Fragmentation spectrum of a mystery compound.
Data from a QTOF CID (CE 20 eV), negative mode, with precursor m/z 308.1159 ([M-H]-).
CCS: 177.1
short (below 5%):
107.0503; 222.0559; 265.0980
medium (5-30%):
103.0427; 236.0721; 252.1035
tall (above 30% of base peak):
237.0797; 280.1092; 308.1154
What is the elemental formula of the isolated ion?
C16H14N5O2-
Which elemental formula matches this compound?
C16H15N5O2
Substructure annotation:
amide, methoxy, benzene ring
Predicted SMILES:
COc1ccc(C(=O)Nc2cccc(-c3nnn[nH]3)c2)c(C)c1
